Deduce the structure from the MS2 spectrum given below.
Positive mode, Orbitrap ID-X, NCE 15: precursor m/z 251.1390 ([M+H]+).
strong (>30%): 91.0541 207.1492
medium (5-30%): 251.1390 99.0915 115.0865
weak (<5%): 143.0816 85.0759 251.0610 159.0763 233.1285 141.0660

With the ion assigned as [M+H]+, the free molecule has mass 251.1390 - 1.0073 = 250.1317.
5 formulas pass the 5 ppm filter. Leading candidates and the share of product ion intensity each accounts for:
C13H18N2O3 -0.1 ppm, 100%
C11H20F2N2S +0.8 ppm, 5%
C8H19ClN6O +3.3 ppm, 7%
C7H19N6O2P +4.1 ppm, 9%
C10H19FN2O4 -4.6 ppm, 9%
Formula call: C13H18N2O3 | -0.1 ppm | RDBE 6
Annotated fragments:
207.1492 C12H19N2O+, loss of carbon dioxide (CO2)
115.0865 C5H11N2O+, loss of C8H8O2
99.0915 C5H11N2+, loss of C8H8O3
91.0541 C7H7+, loss of C6H12N2O3; benzyl/tropylium
Q: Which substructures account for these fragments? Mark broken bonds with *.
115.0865 *N1CCNCC1CO
99.0915 *CC1CNCCN1*
91.0541 *Cc1ccccc1
These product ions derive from O=C(OCc1ccccc1)N1CCNCC1CO, molecular formula C13H18N2O3.
